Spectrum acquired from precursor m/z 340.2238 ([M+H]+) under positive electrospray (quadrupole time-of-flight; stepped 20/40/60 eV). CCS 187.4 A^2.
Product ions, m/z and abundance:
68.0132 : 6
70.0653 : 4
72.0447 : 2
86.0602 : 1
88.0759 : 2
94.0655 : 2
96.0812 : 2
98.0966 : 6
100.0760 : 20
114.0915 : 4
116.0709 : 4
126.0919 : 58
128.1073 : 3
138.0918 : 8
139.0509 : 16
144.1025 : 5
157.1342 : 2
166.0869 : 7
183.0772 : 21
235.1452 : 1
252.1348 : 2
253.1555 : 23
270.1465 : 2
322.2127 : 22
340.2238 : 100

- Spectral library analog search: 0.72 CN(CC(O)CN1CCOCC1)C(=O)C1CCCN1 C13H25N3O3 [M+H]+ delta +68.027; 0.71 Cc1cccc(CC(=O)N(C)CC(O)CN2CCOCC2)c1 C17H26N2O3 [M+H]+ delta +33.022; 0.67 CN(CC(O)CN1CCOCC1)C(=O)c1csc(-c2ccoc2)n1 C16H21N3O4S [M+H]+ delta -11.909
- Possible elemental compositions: C10H29N9O2S (+0.1 ppm), C17H29N3O4 (+2.1 ppm), C15H31F2N3OS (+2.8 ppm), C15H34FN3S2 (-3.8 ppm), C22H29NO2 (-9.7 ppm); 23 CHNOPSFCl formulas within 10 ppm
- Molecular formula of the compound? C17H29N3O4
- What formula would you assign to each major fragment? 322.2127 C17H28N3O3+, 253.1555 C13H21N2O3+, 183.0772 C8H11N2O3+, 166.0869 C9H12NO2+, 139.0509 C6H7N2O2+, 138.0918 C8H12NO+, 126.0919 C7H12NO+, 100.0760 C5H10NO+
- Which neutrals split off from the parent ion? H2O (water) to 322.2127; C4H9NO (morpholine) to 253.1555
- Deduced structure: CCC(CC)c1cc(C(=O)N(C)CC(O)CN2CCOCC2)on1
- Compound: N-[2-hydroxy-3-(morpholin-4-yl)propyl]-N-methyl-3-(pentan-3-yl)-1,2-oxazole-5-carboxamide
